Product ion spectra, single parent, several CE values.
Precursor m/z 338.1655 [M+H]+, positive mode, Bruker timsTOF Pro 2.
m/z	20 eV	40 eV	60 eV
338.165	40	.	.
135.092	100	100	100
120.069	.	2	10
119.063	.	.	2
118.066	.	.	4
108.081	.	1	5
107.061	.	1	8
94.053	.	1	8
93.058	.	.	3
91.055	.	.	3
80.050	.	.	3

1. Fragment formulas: 135.092 C8H11N2+
2. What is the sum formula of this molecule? C15H23N5O2S
3. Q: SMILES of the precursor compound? CC(C)n1cnc(S(=O)(=O)N(C)Cc2cn3c(n2)CCCC3)c1
